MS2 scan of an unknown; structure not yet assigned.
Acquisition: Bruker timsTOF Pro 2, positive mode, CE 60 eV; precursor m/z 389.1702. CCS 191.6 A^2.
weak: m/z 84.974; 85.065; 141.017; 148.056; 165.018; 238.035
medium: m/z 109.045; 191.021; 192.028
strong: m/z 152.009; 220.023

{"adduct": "[M+H]+", "neutral_mass": "388.1621", "precursor_ion": "C21H26FN2O2S+", "fragments": "220.023 C11H7FNOS+, 192.028 C10H7FNS+, 191.021 C10H6FNS+, 109.045 C7H6F+", "diagnostic_ions": "109.045 = fluorobenzyl", "formula": "C21H25FN2O2S", "rdbe": "10", "groups": "amide; benzene ring; thiazole; aryl fluoride", "smiles": "O=C(c1csc(Cc2cccc(F)c2)n1)N(CC1CCCO1)C1CCCC1"}
